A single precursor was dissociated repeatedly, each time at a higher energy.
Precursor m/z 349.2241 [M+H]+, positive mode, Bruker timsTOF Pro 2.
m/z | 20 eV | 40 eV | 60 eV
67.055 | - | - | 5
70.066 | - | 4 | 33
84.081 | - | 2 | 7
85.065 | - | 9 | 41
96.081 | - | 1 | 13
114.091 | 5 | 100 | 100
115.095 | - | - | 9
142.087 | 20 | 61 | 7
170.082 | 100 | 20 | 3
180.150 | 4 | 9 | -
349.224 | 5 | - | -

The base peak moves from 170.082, C8H12NO3+, at the lowest energy to 114.091, C6H12NO+, at the highest.
{"fragments": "170.082 C8H12NO3+, 142.087 C7H12NO2+, 114.091 C6H12NO+, 96.081 C6H10N+, 85.065 C5H9O+, 70.066 C4H8N+", "formula": "C18H28N4O3", "name": "1-{2-[4-(1-ethyl-1H-pyrazol-5-yl)piperidin-1-yl]-2-oxoethyl}-3-hydroxyazepan-2-one", "smiles": "CCn1nccc1C1CCN(C(=O)CN2CCCCC(O)C2=O)CC1"}
